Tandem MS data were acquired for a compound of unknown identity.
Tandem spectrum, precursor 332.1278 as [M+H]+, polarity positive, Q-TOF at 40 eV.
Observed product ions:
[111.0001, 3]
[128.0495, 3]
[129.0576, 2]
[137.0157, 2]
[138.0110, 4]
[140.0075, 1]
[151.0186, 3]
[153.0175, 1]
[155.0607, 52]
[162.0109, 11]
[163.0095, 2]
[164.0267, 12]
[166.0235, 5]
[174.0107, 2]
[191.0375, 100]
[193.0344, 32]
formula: C16H18ClN5O
smiles: CCCCc1nnc(NCc2cnn(-c3ccc(Cl)cc3)c2)o1
name: 5-butyl-N-{[1-(4-chlorophenyl)-1H-pyrazol-4-yl]methyl}-1,3,4-oxadiazol-2-amine
